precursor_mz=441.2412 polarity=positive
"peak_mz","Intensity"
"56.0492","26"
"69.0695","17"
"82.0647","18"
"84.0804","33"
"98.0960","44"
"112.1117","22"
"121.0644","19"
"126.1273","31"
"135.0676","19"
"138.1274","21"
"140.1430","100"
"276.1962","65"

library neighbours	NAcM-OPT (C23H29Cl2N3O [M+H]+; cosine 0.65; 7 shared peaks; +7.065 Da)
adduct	[M+H]+
candidate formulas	C22H36N2O5S (-1.3 ppm), C23H38ClN2O2P (-4.6 ppm), C18H32N8O3S (+4.8 ppm); 57 CHNOPSFCl formulas within 5 ppm
formula	C22H36N2O5S
precursor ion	C22H37N2O5S+
class	Organic acids and derivatives > Carboxylic acids and derivatives > Amino acids, peptides, and analogues
groups	carboxylic acid, secondary amine, sulfonamide, benzene ring, piperidine
name	tirofiban
smiles	CCCCS(=O)(=O)NC(Cc1ccc(OCCCCC2CCNCC2)cc1)C(=O)O
instrument	Orbitrap ID-X
collision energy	NCE 60
